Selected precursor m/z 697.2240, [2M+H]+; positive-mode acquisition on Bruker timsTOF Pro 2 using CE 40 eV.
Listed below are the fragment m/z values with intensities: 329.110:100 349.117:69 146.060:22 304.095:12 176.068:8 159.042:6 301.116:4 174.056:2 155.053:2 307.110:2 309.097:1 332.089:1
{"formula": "C18H15F3N2O2", "rdbe": "11", "groups": "amide; lactam; benzene ring; trifluoromethyl", "smiles": "O=C1CC(C(=O)NCc2ccc(C(F)(F)F)cc2)c2ccccc2N1"}
